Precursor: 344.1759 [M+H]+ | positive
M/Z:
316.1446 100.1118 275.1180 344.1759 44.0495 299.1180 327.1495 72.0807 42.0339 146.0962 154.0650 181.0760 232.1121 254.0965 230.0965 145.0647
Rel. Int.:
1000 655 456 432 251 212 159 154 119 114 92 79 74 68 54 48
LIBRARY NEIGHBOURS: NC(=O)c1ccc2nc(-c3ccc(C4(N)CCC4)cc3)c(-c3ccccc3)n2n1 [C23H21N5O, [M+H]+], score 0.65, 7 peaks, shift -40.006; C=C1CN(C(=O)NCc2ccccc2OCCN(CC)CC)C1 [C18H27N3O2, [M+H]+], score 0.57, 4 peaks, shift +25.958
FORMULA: C22H21N3O
CLASS: Phenylpyridines
SMILES: NC(=O)c1cnc(-c2ccc(C3(N)CCC3)cc2)c(-c2ccccc2)c1
NAME: AZD-26
INSTRUMENT: Orbitrap ID-X, MSn scans merged into one pseudo-MS2
COLLISION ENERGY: stepped or merged NCE 20/30/40/60
